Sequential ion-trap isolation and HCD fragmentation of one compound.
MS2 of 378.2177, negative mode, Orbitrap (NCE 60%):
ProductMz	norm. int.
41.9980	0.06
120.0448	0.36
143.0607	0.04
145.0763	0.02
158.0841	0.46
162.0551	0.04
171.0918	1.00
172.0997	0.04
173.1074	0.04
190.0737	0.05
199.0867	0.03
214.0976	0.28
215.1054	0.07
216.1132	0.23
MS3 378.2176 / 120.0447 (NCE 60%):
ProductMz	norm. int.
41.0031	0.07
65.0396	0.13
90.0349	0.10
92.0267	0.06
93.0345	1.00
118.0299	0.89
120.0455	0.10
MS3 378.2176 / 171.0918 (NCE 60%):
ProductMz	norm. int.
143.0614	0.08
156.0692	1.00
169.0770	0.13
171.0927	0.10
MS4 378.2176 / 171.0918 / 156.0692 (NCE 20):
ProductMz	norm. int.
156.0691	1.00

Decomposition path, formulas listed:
C23H28N3O2-, minus C16H22N2O gives C7H6NO-
C23H28N3O2-, minus C12H17NO2 gives C11H11N2-, minus CH3 gives C10H8N2-
Anyone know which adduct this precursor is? [M-H]-. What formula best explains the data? C23H29N3O2. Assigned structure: CCCCOc1ccc(CNC(=O)CCc2ccc3nc(CC)[nH]c3c2)cc1. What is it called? N-[(4-BUTOXYPHENYL)METHYL]-3-(2-ETHYL-1H-1,3-BENZODIAZOL-5-YL)PROPANAMIDE.
